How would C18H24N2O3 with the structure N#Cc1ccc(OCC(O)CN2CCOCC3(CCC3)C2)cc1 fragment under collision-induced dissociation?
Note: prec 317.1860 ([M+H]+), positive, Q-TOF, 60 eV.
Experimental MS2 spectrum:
mass Abund
102.034 1.00
77.039 0.33
79.054 0.32
103.054 0.22
104.050 0.18
81.070 0.18
124.113 0.14
110.097 0.13
130.040 0.12
130.066 0.10
132.045 0.09
120.045 0.07
75.023 0.07
112.076 0.05
94.065 0.05
100.076 0.05
82.065 0.05
96.081 0.05
84.081 0.04
68.049 0.04
